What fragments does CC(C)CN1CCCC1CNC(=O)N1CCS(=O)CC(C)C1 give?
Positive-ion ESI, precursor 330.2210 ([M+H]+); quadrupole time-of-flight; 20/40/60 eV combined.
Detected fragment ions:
- 84.081: 7 = C5H10N+
- 127.087: 22 = C6H11N2O+
- 140.144: 2 = C9H18N+
- 183.150: 100 = C10H19N2O+
- 330.222: 31 = C16H32N3O2S+
